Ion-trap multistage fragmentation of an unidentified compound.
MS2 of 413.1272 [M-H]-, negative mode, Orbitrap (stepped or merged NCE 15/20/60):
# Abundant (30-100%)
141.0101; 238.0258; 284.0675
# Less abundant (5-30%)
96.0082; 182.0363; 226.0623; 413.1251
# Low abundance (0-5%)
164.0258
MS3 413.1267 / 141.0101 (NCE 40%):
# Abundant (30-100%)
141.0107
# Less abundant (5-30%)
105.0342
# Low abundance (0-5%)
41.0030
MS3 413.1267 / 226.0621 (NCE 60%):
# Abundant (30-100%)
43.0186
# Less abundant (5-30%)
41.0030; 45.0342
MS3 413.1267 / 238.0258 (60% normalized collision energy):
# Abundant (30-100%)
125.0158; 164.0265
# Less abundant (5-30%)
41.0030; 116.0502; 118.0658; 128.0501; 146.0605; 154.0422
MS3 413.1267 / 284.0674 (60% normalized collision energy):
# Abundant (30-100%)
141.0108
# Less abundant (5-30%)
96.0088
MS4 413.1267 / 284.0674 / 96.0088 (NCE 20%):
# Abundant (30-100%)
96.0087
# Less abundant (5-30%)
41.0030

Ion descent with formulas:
C22H22ClN2O4-, minus C11H13NO gives C11H9ClNO3-
C22H22ClN2O4-, minus C9H7N gives C13H15ClNO4-
What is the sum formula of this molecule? C22H23ClN2O4
Q: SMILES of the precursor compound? CCOC(=O)C(Cc1c[nH]c2ccccc12)NC(=O)COc1ccc(Cl)c(C)c1
